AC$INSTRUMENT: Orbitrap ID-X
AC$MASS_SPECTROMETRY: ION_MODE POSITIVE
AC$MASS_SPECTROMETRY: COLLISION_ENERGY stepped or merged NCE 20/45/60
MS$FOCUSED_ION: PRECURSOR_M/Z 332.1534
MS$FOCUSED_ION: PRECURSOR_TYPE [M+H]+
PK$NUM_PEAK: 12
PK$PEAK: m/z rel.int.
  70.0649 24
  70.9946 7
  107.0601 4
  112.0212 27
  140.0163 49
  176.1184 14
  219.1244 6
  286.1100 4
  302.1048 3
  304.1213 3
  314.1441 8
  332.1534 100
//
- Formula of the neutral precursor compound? C16H21N5OS
- Inferred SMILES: Cc1cc(N2CCCC2)nc(CNC(=O)c2sc(C)nc2C)n1
